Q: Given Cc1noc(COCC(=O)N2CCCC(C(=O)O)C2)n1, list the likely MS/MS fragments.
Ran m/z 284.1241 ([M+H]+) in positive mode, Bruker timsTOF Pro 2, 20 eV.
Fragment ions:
- > 30 %: 127.0512 [C5H7N2O2+], 152.0716 [C8H10NO2+], 155.0459 [C6H7N2O3+], 284.1247 [C12H18N3O5+]
- 5–30 %: 130.0874 [C6H12NO2+]
- ≤ 5 %: 94.0657 [C6H8N+], 97.0408 [C4H5N2O+], 112.0765 [C6H10NO+], 142.0873 [C7H12NO2+], 170.0824 [C8H12NO3+], 200.0927 [C9H14NO4+], 266.1151 [C12H16N3O4+]
